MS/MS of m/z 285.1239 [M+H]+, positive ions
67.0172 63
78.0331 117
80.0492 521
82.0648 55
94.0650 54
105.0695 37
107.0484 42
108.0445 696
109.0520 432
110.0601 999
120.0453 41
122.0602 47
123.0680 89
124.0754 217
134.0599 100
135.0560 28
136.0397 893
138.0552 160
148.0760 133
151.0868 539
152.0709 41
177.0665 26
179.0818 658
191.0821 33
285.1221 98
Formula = C16H16N2O3
Groups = amide; benzene ring; pyridine
Smiles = Cn1ccc(C(=O)N2CCOc3ccccc3C2)cc1=O
Instrument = Bruker timsTOF Pro 2
Collision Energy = 40 eV
Ccs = 163.4
